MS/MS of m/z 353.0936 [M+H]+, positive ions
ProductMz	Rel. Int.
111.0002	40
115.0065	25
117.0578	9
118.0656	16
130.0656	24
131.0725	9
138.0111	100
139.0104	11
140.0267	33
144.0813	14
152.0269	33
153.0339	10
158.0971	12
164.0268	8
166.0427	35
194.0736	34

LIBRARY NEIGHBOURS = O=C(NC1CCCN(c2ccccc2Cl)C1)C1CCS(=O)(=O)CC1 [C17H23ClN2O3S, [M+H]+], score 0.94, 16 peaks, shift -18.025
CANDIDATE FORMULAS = C16H18Cl2N4O (+1.6 ppm), C8H16ClF3N6O4 (-3.0 ppm), C11H15ClF6N4 (-7.4 ppm); 126 CHNOPSFCl formulas within 10 ppm
FORMULA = C16H18Cl2N4O
FRAGMENTS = 194.0736 C11H13ClN+; 166.0427 C9H9ClN+; 140.0267 C7H7ClN+; 138.0111 C7H5ClN+; 111.0002 C6H4Cl+
SMILES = O=C(Cn1cc(Cl)cn1)NC1CCCN(c2ccccc2Cl)C1
NAME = 2-(4-chloro-1H-pyrazol-1-yl)-N-[1-(2-chlorophenyl)piperidin-3-yl]acetamide
INSTRUMENT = Bruker timsTOF Pro 2
COLLISION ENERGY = 60 eV
CCS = 179.6
